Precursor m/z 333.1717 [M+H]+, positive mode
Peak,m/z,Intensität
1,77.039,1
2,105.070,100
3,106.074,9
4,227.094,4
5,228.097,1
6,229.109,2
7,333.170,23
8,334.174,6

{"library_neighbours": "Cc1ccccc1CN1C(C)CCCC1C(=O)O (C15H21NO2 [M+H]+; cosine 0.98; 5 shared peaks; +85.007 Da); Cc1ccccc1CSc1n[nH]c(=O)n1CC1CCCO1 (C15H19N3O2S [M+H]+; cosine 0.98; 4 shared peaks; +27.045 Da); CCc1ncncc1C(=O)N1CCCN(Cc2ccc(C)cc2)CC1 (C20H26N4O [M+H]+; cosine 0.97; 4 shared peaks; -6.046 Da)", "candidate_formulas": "C20H20N4O (+2.1 ppm), C16H25FO6 (+2.7 ppm), C15H26FN2O3P (-6.3 ppm); 41 CHNOPSFCl formulas within 10 ppm", "formula": "C20H20N4O", "groups": "amide, benzene ring, pyridine", "smiles": "Cc1cnc(C(=O)N(Cc2ccccn2)Cc2ccccc2C)cn1", "instrument": "Bruker timsTOF Pro 2", "collision_energy": "20 eV", "ccs": "175.8"}
